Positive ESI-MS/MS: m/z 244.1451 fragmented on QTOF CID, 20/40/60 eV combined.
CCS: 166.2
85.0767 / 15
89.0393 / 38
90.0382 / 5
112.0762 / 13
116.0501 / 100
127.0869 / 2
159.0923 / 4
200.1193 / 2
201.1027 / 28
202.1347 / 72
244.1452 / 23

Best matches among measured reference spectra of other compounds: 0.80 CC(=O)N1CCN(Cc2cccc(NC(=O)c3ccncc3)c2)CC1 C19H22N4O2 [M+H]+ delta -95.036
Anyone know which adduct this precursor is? [M+H]+
Which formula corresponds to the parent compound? C14H17N3O
What's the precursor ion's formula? C14H18N3O+
Name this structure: 3-[(4-acetylpiperazin-1-yl)methyl]benzonitrile
Propose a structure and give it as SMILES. CC(=O)N1CCN(Cc2cccc(C#N)c2)CC1
